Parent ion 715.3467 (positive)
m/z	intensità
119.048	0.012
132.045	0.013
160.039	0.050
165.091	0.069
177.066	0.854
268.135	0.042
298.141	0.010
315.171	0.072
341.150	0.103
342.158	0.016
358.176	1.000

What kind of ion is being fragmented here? [2M+H]+
Q: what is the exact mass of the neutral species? 357.1689
Suggest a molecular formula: C19H23N3O4
Give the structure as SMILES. COc1ccc(CCNC(=O)c2ccc(CNC(N)=O)cc2)cc1OC
Putative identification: 4-[(carbamoylamino)methyl]-N-[2-(3,4-dimethoxyphenyl)ethyl]benzamide
Which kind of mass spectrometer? Bruker timsTOF Pro 2
Collision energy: stepped 20/40/60 eV
Collision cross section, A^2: 246.3
